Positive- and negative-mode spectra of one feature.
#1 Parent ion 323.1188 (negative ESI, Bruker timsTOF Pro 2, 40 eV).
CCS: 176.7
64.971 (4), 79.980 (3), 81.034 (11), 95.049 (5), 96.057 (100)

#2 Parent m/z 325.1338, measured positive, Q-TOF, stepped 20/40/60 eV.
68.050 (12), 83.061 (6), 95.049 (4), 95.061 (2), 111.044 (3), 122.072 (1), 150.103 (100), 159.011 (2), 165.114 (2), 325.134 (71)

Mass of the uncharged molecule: 324.1261 from 323.1188 as [M-H]-, 324.1265 from 325.1338 as [M+H]+.
- Which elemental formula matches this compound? C14H20N4O3S
- Propose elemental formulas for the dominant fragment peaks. from the [M-H]- precursor, 96.057 C4H6N3-; 95.049 C6H7O-; 81.034 C5H5O-; 79.980 H2NO2S-; 64.971 HO2S-
- Translate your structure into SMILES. S(=O)(=O)(NC1CCCn2nc(CC)nc21)c1cc(C)oc1C
